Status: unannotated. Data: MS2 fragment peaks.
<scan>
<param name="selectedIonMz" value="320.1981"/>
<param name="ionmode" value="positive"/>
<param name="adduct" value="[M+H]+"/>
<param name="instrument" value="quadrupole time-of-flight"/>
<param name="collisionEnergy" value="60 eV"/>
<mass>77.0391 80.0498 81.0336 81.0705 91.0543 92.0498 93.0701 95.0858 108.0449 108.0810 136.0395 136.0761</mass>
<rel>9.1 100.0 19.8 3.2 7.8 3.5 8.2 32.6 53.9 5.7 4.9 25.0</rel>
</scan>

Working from [M+H]+: M = 320.1981 - 1.0073 = 319.1908 Da.
18 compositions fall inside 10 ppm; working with C17H25N3O3 (+3.9 ppm; RDBE 7).
The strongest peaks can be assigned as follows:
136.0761 C8H10NO+, loss of C9H16N2O2
108.0810 C7H10N+, loss of C10H16N2O3
108.0449 C6H6NO+, loss of C11H20N2O2
95.0858 C7H11+, loss of C10H15N3O3
93.0701 C7H9+, loss of C10H17N3O3
91.0543 C7H7+, loss of C10H19N3O3
81.0336 C5H5O+, loss of C12H21N3O2
80.0498 C5H6N+, loss of C12H20N2O3
77.0391 C6H5+, loss of C11H21N3O3
Candidate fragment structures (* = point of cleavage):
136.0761 *Cc1cccc(OCC)n1
108.0810 *NCC1CCC(*)CC1
95.0858 *CC1CCC(*)CC1
93.0701 *CC1CCC(*)CC1
In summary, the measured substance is CCOc1cccc(CC(=O)NCC2CCC(C(N)=O)CC2)n1, of composition C17H25N3O3.
